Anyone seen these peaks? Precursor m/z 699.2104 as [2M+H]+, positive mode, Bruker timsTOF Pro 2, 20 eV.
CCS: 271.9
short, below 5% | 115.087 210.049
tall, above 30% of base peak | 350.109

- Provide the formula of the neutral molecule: C15H16FN5O2S
- Annotated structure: CN1CC(NC(=O)Nc2nnc(Cc3cccc(F)c3)s2)CC1=O
